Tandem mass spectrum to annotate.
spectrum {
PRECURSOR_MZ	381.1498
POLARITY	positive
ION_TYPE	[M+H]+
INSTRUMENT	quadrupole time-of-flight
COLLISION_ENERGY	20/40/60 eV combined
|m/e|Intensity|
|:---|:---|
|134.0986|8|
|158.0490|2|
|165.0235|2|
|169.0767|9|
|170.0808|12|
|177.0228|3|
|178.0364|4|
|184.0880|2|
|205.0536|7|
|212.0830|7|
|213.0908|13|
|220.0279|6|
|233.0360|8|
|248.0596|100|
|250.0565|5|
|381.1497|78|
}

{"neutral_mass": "380.1415", "formula": "C18H22ClFN4O2", "rdbe": "9", "groups": "urea, benzene ring, pyrazole, aryl chloride", "smiles": "CCc1c(NC(=O)N2CCCOC(CF)C2)cnn1-c1ccc(Cl)cc1", "name": "N-[1-(4-chlorophenyl)-5-ethyl-1H-pyrazol-4-yl]-2-(fluoromethyl)-1,4-oxazepane-4-carboxamide"}
